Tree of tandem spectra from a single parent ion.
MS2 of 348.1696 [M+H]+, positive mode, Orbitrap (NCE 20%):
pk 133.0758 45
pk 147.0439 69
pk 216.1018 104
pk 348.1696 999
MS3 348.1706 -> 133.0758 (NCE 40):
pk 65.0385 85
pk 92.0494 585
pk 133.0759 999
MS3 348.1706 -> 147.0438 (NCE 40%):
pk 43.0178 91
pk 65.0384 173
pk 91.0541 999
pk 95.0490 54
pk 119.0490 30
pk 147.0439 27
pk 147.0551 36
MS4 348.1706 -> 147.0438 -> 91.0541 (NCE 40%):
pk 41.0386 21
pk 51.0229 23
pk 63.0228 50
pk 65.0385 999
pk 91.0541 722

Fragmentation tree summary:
C21H22N3O2+ -(C13H13NO2)-> C8H9N2+
C21H22N3O2+ -(C12H15N3)-> C9H7O2+ -(C2O2)-> C7H7+
1. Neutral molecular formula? C21H21N3O2
2. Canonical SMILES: CC(=O)c1ccc(C(=O)N2CCC(n3c(C)nc4ccccc43)C2)cc1
